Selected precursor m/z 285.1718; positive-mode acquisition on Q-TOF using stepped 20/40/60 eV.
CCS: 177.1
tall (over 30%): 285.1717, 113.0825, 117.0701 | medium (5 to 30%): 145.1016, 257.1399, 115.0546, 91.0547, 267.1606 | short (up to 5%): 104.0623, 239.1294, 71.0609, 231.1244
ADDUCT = [M+H]+
NEUTRAL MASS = 284.1637
PRECURSOR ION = C16H21N4O+
FRAGMENTS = 267.1606 C16H19N4+; 257.1399 C14H17N4O+; 145.1016 C11H13+; 117.0701 C9H9+; 115.0546 C9H7+; 113.0825 C4H9N4+; 104.0623 C8H8+; 91.0547 C7H7+
NEUTRAL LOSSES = H2O (water) to 267.1606, C2H4 (ethylene) to 257.1399
DIAGNOSTIC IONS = 91.0547 = benzyl/tropylium
FORMULA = C16H20N4O
RDBE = 9
GROUPS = amide; benzene ring
SMILES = Cc1nc(NC(=O)Cc2ccc(C3CCC3)cc2)nn1C
